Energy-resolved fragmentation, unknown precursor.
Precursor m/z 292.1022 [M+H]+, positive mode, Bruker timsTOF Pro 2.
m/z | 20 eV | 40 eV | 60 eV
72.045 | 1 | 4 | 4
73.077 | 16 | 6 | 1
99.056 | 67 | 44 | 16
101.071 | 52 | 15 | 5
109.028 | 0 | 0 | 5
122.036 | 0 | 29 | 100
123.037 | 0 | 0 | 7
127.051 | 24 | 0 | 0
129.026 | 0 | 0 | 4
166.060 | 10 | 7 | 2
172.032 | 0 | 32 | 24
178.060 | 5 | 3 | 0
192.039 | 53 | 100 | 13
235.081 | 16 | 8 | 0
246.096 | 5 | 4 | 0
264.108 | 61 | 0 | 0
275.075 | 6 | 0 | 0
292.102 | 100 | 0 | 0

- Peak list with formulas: 264.108 C9H13F3N5O+; 235.081 C8H10F3N4O+; 192.039 C6H5F3N3O+; 166.060 C5H7F3N3+; 127.051 C5H7N2O2+; 101.071 C4H9N2O+; 99.056 C4H7N2O+; 73.077 C3H9N2+
- Suggest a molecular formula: C10H12F3N5O2
- What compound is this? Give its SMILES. O=C1CN(C(=O)Nc2ccn(CC(F)(F)F)n2)CCN1
